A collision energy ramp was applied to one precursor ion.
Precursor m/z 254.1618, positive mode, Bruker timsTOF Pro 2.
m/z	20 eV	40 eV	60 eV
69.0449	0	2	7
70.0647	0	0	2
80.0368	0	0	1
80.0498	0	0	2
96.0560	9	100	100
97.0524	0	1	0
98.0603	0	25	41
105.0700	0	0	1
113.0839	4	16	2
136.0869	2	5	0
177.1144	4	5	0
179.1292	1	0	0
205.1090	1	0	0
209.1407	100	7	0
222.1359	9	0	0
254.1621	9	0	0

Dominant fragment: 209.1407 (C10H17N4O+) at low energy, 96.0560 (C4H6N3+) at high energy.
1. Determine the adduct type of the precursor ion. [M+H]+
2. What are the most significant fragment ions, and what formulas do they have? 209.1407 C10H17N4O+, 113.0839 C4H9N4+, 98.0603 C5H8NO+, 96.0560 C4H6N3+
3. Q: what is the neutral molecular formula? C11H19N5O2
4. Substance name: 2-(methoxymethyl)-1-[(2-methyl-2H-1,2,3-triazol-4-yl)methyl]pyrrolidine-2-carboxamide
5. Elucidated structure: COCC1(C(N)=O)CCCN1Cc1cnn(C)n1
